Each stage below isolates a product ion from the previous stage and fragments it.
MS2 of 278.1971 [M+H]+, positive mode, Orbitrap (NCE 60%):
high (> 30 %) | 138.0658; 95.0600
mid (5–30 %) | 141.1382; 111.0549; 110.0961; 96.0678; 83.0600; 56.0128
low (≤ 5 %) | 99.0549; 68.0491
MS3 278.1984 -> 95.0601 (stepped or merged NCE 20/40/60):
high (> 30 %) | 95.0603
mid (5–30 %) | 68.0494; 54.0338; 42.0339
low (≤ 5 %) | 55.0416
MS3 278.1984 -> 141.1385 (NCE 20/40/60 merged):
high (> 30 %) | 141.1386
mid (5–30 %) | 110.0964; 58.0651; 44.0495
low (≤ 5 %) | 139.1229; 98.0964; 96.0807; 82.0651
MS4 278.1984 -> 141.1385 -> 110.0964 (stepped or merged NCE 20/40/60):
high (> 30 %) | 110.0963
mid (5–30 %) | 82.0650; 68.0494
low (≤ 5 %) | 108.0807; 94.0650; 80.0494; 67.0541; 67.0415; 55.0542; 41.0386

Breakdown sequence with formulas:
C14H24N5O+ -(C9H17N3O)-> C5H7N2+
C14H24N5O+ -(C6H7N3O)-> C8H17N2+ -(CH5N)-> C7H12N+
1. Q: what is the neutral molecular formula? C14H23N5O
2. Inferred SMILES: CN1CC2CCCN(C(=O)NCc3cncn3C)C2C1
